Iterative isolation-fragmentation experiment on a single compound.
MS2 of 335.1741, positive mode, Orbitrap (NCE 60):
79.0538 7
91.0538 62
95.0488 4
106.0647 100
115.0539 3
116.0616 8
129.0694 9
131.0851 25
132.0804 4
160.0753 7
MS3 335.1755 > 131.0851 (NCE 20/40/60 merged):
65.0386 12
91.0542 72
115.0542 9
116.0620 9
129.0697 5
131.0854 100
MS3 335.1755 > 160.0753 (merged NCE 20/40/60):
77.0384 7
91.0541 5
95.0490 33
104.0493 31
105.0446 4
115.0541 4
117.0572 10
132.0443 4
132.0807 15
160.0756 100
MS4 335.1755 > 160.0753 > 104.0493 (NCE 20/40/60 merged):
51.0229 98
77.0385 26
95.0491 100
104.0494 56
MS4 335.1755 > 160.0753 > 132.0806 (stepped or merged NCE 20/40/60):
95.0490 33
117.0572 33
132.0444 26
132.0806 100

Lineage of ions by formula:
C21H23N2O2+ -(C11H12N2O2)-> C10H11+
C21H23N2O2+ -(C11H13NO)-> C10H10NO+ -(C3H4O)-> C7H6N+
C21H23N2O2+ -(C11H13NO)-> C10H10NO+ -(CO)-> C9H10N+
- What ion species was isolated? [M+H]+
- Elemental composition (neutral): C21H22N2O2
- Structure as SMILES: c1ccccc1C1CC1CNC(=O)C1CC(=O)N(c2ccccc2)C1
